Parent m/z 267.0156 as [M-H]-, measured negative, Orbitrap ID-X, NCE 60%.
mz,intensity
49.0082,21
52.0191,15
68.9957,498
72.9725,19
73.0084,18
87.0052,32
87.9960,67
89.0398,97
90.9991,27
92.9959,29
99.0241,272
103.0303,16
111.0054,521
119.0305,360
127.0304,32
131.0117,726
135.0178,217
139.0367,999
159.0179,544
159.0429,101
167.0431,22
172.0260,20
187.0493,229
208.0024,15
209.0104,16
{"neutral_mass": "268.0226", "candidate_formulas": "C10H6F2N4OS (-0.6 ppm), C9H8ClF3N2O2 (+0.9 ppm), C10H12ClF2O2P (-1.0 ppm), C5H9F4N2O4P (-2.7 ppm), C12H10ClFN2S (-3.2 ppm); 21 CHNOPSFCl formulas within 5 ppm", "formula": "C9H8ClF3N2O2", "groups": "carboxylic acid, pyrazole, trifluoromethyl, aryl chloride", "smiles": "O=C(O)Cn1nc(C(F)(F)F)c(Cl)c1C1CC1"}
